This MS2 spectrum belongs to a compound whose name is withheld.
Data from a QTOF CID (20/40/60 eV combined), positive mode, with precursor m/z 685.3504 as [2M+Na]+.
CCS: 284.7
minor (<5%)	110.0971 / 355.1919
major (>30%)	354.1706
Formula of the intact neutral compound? C17H22FN5O. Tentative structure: CCN1CCC(N(C)C(=O)c2cn(-c3ccc(F)cc3)nn2)CC1.
